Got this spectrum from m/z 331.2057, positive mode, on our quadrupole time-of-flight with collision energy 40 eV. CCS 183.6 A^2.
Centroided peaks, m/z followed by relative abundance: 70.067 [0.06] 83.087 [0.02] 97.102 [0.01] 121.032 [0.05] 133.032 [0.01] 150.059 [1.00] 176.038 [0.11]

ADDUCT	[M+H]+
NEUTRAL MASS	330.1977
PRECURSOR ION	C16H31N2O3S+
DIAGNOSTIC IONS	70.067 = pyrrolinium (proline/pyrrolidine immonium)
FORMULA	C16H30N2O3S
RDBE	3
GROUPS	urea, pyrrolidine
SMILES	CCC1(CC)CCC(NC(=O)N2CCC(S(C)(=O)=O)C2)CC1
